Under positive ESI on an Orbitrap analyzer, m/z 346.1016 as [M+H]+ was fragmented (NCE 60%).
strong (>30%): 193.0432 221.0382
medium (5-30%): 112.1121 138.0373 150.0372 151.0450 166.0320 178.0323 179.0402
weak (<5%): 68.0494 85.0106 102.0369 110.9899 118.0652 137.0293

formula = C17H16FN3O2S
groups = urea; benzene ring; furan; thiazole; aryl fluoride
smiles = Cc1nc(-c2ccco2)sc1CNC(=O)NCc1ccc(F)cc1
